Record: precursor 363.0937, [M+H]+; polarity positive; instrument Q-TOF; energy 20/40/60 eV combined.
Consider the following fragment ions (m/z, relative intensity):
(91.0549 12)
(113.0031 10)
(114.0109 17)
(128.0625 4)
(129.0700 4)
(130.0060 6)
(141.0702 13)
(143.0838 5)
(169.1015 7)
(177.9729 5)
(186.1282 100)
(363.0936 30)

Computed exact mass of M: 362.0856
What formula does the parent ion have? C18H20ClN2O2S+
Annotated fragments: 186.1282 C13H16N+, 141.0702 C11H9+, 114.0109 C5H5ClN+
Diagnostic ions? 91.0549 = benzyl/tropylium
What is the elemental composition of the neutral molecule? C18H19ClN2O2S
Functional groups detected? sulfonamide; benzene ring; pyridine; pyrrolidine; aryl chloride
Molecular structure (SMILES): c1c(Cl)cncc1S(=O)(=O)N1CC(c2ccccc2)C2(CCC2)C1
